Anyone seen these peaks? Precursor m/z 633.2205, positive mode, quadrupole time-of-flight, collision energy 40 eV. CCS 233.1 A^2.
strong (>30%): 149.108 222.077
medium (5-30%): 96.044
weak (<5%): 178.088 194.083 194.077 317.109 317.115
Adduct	[2M+H]+
Formula	C16H16N2O5
Smiles	O=C(O)C1CCCN1C(=O)c1ccc(Cn2ccccc2=O)o1
